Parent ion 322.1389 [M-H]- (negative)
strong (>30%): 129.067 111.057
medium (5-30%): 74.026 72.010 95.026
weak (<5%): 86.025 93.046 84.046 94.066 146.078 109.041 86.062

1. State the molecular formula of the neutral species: C13H20F3N3O3
2. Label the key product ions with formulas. 129.067 C5H9N2O2-, 111.057 C5H7N2O-, 95.026 C4H3N2O-, 74.026 C2H4NO2-, 72.010 C2H2NO2-
3. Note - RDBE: 4
4. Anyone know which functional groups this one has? amide, urea, morpholine, trifluoromethyl
5. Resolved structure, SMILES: NC(=O)C1CN(C(=O)NC(C2CCCC2)C(F)(F)F)CCO1
6. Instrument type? Bruker timsTOF Pro 2
7. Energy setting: 40 eV
8. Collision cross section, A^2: 166.7
